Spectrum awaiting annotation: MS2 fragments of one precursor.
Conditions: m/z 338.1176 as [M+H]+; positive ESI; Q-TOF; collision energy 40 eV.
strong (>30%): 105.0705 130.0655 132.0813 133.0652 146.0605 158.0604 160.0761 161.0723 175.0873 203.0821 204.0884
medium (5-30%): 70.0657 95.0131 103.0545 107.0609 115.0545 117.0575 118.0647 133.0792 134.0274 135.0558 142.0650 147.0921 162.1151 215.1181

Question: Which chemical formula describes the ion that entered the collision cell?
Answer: C15H20N3O4S+
Question: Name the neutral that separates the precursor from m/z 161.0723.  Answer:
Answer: C6H11NO3S
Question: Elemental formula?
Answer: C15H19N3O4S
Question: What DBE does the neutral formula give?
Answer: 8
Question: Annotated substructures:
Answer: imide; aniline nitrogen; sulfonamide; benzene ring; pyrrolidine
Question: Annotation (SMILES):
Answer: O=C1CC(c2ccc(NS(=O)(=O)N3CCCC3)cc2)CC(=O)N1
